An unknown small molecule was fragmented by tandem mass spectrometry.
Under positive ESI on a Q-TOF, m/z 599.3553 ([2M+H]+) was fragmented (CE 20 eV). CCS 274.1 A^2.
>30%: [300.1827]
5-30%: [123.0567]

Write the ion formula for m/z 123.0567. C6H7N2O+
Assigned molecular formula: C16H21N5O
How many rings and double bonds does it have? 9
Functional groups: amide, tertiary amine, pyridine, piperazine, pyrazole
State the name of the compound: 1-(1,3-dimethyl-1H-pyrazole-4-carbonyl)-4-[(pyridin-4-yl)methyl]piperazine
Give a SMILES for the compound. Cc1nn(C)cc1C(=O)N1CCN(Cc2ccncc2)CC1
